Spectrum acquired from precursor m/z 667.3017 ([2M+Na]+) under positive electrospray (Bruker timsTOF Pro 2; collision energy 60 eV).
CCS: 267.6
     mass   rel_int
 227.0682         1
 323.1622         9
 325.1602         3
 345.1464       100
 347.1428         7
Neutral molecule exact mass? 322.1560
Formula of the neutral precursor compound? C16H23ClN4O
